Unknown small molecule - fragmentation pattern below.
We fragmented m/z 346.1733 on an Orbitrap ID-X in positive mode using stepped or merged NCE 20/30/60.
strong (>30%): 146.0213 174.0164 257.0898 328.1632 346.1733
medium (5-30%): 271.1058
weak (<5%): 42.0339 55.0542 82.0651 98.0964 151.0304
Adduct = [M+H]+
Formula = C16H22F3N3O2
Groups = amide; alcohol; tertiary amine; pyridine; piperazine; trifluoromethyl
Smiles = CC1CN(C(=O)c2ccncc2C(F)(F)F)CCN1CC(C)(C)O
